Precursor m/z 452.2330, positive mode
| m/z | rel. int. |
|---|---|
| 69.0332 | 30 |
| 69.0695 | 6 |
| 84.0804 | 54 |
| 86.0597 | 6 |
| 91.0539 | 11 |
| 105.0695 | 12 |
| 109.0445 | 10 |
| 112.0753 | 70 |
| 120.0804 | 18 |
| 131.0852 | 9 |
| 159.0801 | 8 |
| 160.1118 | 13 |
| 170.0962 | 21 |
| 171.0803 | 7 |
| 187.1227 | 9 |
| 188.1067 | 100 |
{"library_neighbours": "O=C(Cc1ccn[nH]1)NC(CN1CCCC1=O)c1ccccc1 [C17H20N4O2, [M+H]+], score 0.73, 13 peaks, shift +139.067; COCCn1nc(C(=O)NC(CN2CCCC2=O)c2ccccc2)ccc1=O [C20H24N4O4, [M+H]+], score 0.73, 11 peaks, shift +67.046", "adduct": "[M+H]+", "candidate_formulas": "C21H39ClFN3S2 (-0.2 ppm), C26H30FN3O3 (-3.1 ppm), C15H35F2N5O6S (-4.2 ppm); 63 CHNOPSFCl formulas within 5 ppm", "formula": "C26H30FN3O3", "fragments": "188.1067 C12H14NO+; 112.0753 C6H10NO+; 84.0804 C5H10N+", "smiles": "c1ccc(C(CN2CCCC2=O)NC(=O)C2CCCN(C(=O)Cc3ccc(F)cc3)C2)cc1", "instrument": "Orbitrap ID-X", "collision_energy": "60% (normalized)"}
